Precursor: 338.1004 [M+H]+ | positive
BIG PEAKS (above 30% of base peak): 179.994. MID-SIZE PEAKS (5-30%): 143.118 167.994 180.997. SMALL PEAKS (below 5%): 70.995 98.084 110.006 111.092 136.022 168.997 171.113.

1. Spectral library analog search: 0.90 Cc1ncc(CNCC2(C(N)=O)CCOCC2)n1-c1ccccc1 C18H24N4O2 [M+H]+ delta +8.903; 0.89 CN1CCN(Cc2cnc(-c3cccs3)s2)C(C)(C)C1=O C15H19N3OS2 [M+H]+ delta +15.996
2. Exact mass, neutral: 337.0919
3. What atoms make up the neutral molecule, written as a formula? C15H19N3O2S2
4. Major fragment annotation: 179.994 C8H6NS2+; 167.994 C7H6NS2+; 143.118 C7H15N2O+; 111.092 C6H11N2+
5. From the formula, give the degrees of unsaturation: 8
6. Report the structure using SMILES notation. s1cccc1-c1ncc(CN2CCN(CCOC)C(=O)C2)s1
7. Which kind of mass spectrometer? Bruker timsTOF Pro 2
8. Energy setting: 40 eV
9. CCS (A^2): 180.9
